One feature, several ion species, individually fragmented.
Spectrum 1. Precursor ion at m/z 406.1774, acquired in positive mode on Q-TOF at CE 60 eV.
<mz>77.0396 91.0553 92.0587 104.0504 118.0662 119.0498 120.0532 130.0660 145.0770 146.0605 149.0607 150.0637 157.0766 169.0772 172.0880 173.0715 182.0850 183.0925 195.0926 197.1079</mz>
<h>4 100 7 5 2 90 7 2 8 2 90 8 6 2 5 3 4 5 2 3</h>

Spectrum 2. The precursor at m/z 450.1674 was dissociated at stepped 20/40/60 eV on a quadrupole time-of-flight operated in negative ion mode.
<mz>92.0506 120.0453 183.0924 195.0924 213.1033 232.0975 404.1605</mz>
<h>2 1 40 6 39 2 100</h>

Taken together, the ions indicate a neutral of 405.1701 from 406.1774 as [M+H]+, 405.1692 from 450.1674 as [M+HCOO]-.
{"formula": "C23H23N3O4", "fragments": "from the [M+H]+ precursor, 157.0766 C10H9N2+, 149.0607 C9H9O2+, 145.0770 C9H9N2+, 119.0498 C8H7O+, 91.0553 C7H7+", "smiles": "C1(C(=O)NC(C)c2ccc3c(c2)OCO3)CCOC1c1cnn(-c2ccccc2)c1"}
